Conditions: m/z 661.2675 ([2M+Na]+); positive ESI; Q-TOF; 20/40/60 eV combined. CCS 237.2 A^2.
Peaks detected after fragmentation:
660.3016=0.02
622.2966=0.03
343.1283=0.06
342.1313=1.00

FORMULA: C15H20F3NO3
